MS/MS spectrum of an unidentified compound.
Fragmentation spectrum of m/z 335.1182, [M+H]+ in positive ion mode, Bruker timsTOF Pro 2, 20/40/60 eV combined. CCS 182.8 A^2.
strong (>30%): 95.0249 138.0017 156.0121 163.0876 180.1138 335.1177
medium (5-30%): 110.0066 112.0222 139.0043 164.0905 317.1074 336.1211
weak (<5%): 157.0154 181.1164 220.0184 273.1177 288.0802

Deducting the [M+H]+ adduct from the precursor gives 335.1182 - 1.0073 = 334.1109 Da.
76 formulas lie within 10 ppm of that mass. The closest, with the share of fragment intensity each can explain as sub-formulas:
C12H19FN4O4S -0.5 ppm, 97%
C13H23N2O4PS -2.1 ppm, 97%
C14H23ClN2O3S -2.6 ppm, 96%
C15H18N4O3S +2.9 ppm, 97%
Coverage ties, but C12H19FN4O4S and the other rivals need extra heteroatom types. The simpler C15H18N4O3S is right (+2.9 ppm; RDBE 9).
Fragment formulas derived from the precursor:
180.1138 C9H14N3O+, loss of C6H5NO2S
163.0876 C9H11N2O+, loss of C6H8N2O2S
156.0121 C6H6NO2S+, loss of C9H13N3O
138.0017 C6H4NOS+, loss of C9H15N3O2
95.0249 C4H3N2O+, loss of C11H16N2O2S
Conclusion: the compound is O=C(O)c1csc(CCNC(=O)c2ccn(C3CCCC3)n2)n1, formula C15H18N4O3S.
